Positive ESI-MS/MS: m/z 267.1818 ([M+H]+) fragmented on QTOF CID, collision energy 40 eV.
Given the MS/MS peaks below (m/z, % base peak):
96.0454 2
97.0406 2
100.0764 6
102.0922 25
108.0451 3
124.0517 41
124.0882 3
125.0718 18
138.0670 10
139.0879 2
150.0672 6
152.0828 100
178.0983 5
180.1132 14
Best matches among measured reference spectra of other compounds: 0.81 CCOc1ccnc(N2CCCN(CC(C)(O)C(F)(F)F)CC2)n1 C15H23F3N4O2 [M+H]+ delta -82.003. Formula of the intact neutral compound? C13H22N4O2. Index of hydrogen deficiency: 5. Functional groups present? alcohol; tertiary amine; pyrimidine. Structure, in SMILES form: CCOc1cc(N2CCCN(CCO)CC2)ncn1.
